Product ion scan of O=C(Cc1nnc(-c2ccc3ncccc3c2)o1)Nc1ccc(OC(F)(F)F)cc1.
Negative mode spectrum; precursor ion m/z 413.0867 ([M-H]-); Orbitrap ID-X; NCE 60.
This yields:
dominant [>30%]	65.9979
intermediate [5-30%]	84.9901 140.0499 168.0559 176.0321
minor [<5%]	110.0405 148.0093 210.0663 236.0457 241.0220
